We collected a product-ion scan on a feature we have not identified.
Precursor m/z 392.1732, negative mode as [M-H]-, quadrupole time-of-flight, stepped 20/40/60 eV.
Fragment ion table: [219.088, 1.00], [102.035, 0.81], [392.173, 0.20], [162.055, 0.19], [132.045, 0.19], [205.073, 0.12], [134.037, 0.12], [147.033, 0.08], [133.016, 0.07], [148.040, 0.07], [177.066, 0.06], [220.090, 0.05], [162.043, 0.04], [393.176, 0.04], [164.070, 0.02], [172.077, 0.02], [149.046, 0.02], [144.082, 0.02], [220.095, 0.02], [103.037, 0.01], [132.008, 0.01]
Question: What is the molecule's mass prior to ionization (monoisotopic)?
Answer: 393.1801
Question: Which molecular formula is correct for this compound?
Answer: C21H23N5O3
Question: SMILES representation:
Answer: COc1ccc(-c2nnn(CC(=O)NC3CCCc4ccccc43)n2)cc1OC
